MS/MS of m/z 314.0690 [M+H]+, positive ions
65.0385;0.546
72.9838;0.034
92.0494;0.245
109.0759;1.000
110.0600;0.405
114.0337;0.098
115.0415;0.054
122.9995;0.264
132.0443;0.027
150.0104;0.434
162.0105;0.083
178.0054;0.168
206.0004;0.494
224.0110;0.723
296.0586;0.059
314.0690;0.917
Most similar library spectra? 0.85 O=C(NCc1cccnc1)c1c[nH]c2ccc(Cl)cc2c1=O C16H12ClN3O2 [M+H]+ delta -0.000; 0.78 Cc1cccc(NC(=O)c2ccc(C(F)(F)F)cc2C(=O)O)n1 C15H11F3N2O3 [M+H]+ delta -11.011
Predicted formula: C16H12ClN3O2
RDBE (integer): 12
Which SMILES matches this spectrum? Cc1cccnc1NC(=O)c1c[nH]c2c(Cl)cccc2c1=O
Instrument: Orbitrap ID-X, MSn scans merged into one pseudo-MS2
Energy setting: merged NCE 20/30/40/60
